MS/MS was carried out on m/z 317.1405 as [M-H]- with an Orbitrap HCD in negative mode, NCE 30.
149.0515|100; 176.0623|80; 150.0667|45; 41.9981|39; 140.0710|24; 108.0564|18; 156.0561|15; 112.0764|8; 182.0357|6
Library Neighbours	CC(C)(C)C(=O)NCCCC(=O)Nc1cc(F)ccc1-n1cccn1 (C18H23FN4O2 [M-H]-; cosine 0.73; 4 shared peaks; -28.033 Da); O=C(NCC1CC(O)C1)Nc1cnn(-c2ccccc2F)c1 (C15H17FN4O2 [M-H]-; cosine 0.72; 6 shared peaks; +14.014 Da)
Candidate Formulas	C9H16F2N10O (+0.4 ppm), C13H25F3O3S (+0.4 ppm), C19H18N4O (-0.9 ppm), C16H27FOS2 (-3.0 ppm), C16H19FN4O2 (-4.5 ppm); 21 CHNOPSFCl formulas within 5 ppm
Formula	C16H19FN4O2
Groups	alcohol; urea; benzene ring; pyrazole; aryl fluoride
Smiles	O=C(Nc1cnn(-c2ccccc2F)c1)NC1CCC(O)CC1
Name	3-[1-(2-fluorophenyl)-1H-pyrazol-4-yl]-1-[(1r,4r)-4-hydroxycyclohexyl]urea
